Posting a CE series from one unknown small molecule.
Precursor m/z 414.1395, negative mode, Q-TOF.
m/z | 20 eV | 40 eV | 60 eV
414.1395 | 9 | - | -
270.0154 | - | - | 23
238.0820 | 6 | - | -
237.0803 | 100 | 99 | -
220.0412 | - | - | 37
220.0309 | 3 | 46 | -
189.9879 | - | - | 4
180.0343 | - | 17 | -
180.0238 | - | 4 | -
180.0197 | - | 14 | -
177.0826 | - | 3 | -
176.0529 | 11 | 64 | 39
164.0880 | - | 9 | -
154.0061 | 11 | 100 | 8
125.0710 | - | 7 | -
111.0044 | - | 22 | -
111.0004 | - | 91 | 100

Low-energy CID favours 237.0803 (C12H14ClN2O-), whereas high-energy CID favours 111.0004 (C6H4Cl-).
adduct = [M-H]-
fragments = 237.0803 C12H14ClN2O-; 176.0529 C10H7FNO-; 111.0004 C6H4Cl-
formula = C22H23ClFN3O2
name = 4-(4-chlorobenzoyl)-N-[(1R,2S)-2-(3-fluorophenyl)cyclopropyl]-1,4-diazepane-1-carboxamide
smiles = O=C(NC1CC1c1cccc(F)c1)N1CCCN(C(=O)c2ccc(Cl)cc2)CC1
